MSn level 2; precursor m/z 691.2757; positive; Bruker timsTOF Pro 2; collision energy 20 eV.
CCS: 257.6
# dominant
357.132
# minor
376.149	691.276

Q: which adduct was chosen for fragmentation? [2M+Na]+. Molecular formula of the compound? C19H18N4O2. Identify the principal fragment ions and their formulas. 357.132 C19H18N4NaO2+.
